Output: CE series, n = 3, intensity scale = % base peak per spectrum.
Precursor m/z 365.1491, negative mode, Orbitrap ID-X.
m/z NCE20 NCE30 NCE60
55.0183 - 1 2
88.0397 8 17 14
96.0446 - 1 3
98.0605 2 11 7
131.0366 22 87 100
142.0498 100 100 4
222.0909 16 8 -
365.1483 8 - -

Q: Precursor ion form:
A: [M-H]-
Q: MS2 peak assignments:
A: 222.0909 C15H12NO-; 142.0498 C6H8NO3-; 98.0605 C5H8NO-; 88.0397 C3H6NO2-
Q: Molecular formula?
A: C21H22N2O4
Q: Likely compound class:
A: Amino acids, peptides, and analogues
Q: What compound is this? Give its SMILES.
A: CC(NC(=O)CCn1ccc2ccc(OCc3ccccc3)cc21)C(=O)O
